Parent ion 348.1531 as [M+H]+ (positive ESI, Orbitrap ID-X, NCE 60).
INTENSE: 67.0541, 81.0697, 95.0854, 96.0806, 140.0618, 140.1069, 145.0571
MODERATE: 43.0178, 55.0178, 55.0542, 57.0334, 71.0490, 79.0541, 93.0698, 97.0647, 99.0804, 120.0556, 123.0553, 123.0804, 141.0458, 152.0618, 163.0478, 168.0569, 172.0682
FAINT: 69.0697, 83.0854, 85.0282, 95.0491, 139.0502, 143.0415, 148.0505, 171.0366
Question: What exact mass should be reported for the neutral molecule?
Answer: 347.1457
Question: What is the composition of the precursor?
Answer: C15H21F3N3O3+
Question: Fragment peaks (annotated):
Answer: 145.0571 C6H7F2N2+; 140.1069 C8H14NO+; 96.0806 C6H10N+; 95.0854 C7H11+; 81.0697 C6H9+
Question: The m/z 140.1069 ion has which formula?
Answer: C8H14NO+
Question: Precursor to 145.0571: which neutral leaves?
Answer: C9H14FNO3
Question: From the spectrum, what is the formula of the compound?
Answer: C15H20F3N3O3
Question: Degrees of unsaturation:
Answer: 6
Question: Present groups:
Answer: carboxylic acid, amide, piperidine, pyrazole, trifluoromethyl
Question: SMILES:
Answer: Cn1cc(CC(=O)N2CCCC(CCC(=O)O)C2)c(C(F)(F)F)n1
